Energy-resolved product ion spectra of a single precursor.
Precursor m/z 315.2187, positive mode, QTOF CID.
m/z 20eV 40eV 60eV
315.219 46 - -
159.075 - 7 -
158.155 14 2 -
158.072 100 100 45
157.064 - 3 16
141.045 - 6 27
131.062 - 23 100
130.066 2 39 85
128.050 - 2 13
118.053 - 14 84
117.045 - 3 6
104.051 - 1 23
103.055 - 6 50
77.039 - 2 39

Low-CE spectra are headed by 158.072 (C9H8N3+); high-CE spectra are headed by 131.062 (C8H7N2+).
Q: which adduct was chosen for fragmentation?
[M+H]+
Neutral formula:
C18H26N4O
What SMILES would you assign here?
CC(C)(C)C1OCCC1CNCc1c[nH]nc1-c1cccnc1
